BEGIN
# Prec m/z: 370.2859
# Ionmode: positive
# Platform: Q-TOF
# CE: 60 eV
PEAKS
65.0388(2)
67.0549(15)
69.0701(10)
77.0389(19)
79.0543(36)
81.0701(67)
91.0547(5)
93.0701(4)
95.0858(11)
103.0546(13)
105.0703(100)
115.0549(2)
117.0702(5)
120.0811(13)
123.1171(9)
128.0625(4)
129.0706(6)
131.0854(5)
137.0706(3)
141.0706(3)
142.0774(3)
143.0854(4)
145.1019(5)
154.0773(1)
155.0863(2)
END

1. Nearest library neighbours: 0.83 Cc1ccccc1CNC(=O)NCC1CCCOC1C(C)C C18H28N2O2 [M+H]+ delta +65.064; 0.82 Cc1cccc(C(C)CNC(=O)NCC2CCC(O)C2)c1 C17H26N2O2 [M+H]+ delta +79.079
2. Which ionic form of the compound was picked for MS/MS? [M+H]+
3. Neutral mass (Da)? 369.2780
4. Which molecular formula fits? C23H35N3O
5. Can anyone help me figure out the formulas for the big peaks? 105.0703 C8H9+; 81.0701 C6H9+; 79.0543 C6H7+; 77.0389 C6H5+; 67.0549 C5H7+
6. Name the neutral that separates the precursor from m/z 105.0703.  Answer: C15H27N3O
7. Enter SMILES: CC1(C)C2CCCC2C1NCc1cccc(CN2CCCC(C(N)=O)C2)c1
